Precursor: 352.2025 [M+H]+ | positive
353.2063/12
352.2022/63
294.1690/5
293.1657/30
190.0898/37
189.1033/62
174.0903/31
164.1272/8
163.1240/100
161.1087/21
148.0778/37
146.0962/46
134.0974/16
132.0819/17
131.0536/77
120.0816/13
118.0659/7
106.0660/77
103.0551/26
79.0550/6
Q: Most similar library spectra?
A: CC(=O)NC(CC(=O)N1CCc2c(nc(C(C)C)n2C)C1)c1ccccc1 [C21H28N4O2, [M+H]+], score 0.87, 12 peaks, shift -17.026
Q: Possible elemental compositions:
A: C15H31Cl2N5 (-1.2 ppm), C21H25N3O2 (+1.6 ppm), C20H30ClNO2 (-3.7 ppm), C18H26F5N (-9.4 ppm); 34 CHNOPSFCl formulas within 10 ppm
Q: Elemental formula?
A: C21H25N3O2
Q: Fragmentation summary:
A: 293.1657 C19H21N2O+; 189.1033 C11H13N2O+; 163.1240 C10H15N2+; 161.1087 C10H13N2+; 148.0778 C9H10NO+; 146.0962 C10H12N+; 106.0660 C7H8N+; 103.0551 C8H7+
Q: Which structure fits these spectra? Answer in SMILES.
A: CC(=O)NC(CC(=O)N1CCN(C)c2ccccc2C1)c1ccccc1
Q: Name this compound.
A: N-[3-(1-methyl-2,3,4,5-tetrahydro-1H-1,4-benzodiazepin-4-yl)-3-oxo-1-phenylpropyl]acetamide
Q: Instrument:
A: Bruker timsTOF Pro 2
Q: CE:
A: stepped 20/40/60 eV
Q: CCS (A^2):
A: 184.0
